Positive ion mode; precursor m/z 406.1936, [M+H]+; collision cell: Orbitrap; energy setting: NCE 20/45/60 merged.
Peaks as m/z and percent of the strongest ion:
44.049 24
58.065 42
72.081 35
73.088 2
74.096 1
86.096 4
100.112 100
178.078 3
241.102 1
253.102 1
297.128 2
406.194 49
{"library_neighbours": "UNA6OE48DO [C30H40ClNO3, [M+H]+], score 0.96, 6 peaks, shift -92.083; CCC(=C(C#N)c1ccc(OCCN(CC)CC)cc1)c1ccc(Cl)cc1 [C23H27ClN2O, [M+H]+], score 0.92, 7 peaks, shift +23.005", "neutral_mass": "405.1859", "candidate_formulas": "C26H28ClNO (+0.9 ppm), C18H29ClF5NO (+1.3 ppm), C23H29ClFNO2 (-1.9 ppm), C18H32ClN3O3S (+2.5 ppm), C24H27N3OS (-2.9 ppm); 52 CHNOPSFCl formulas within 5 ppm", "formula": "C26H28ClNO", "fragments": "100.112 C6H14N+, 72.081 C4H10N+, 58.065 C3H8N+", "groups": "tertiary amine; benzene ring", "smiles": "CCN(CC)CCOc1ccc(C(=C(Cl)c2ccccc2)c2ccccc2)cc1", "name": "Enclomiphene"}
